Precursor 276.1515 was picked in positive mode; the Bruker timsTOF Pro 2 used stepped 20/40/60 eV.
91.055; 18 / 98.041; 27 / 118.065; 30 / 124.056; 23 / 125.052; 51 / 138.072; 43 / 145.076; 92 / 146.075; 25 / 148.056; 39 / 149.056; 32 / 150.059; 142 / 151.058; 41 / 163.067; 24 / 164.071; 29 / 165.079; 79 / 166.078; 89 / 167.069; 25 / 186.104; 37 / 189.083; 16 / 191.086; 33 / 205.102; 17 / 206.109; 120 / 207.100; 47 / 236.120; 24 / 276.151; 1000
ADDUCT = [M+H]+
NEUTRAL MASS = 275.1434
FORMULA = C15H18FN3O
PRECURSOR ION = C15H19FN3O+
GROUPS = amide, benzene ring, pyrazole, aryl fluoride
SMILES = c1(C)cc(C)n(-c2ccc(NC(=O)CCC)cc2F)n1
NAME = N-[4-(3,5-dimethyl-1H-pyrazol-1-yl)-3-fluorophenyl]butanamide
